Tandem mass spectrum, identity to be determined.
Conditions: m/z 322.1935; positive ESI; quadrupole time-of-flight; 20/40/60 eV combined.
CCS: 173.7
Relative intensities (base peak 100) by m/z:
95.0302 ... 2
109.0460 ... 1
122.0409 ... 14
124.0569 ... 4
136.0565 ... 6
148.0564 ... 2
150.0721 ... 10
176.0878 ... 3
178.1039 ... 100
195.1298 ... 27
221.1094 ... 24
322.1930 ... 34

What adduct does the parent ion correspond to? [M+H]+. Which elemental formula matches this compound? C17H24FN3O2. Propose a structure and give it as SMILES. CC1(NC(=O)NC2CCCN(c3ccccc3F)C2)CCOC1.
